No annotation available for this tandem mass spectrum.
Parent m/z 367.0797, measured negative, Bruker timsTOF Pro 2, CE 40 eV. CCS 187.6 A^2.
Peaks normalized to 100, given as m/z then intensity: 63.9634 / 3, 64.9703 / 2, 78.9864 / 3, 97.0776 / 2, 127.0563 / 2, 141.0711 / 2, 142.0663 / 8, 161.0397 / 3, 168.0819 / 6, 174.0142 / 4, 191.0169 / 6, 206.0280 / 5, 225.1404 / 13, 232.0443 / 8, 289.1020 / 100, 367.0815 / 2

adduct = [M-H]-
formula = C16H20N2O4S2
smiles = CS(=O)(=O)N1CCC(NS(=O)(=O)c2ccc3ccccc3c2)CC1
name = N-(1-methanesulfonylpiperidin-4-yl)naphthalene-2-sulfonamide
